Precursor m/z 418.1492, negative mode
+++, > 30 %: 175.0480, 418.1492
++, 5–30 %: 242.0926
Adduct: [M-H]-
Formula: C20H20F3N5O2
Rdbe: 12
Smiles: CN(c1ncccc1C(F)(F)F)C1CCCN(C(=O)c2cc(-c3ccco3)[nH]n2)C1
Instrument: Orbitrap ID-X
Collision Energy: NCE 20
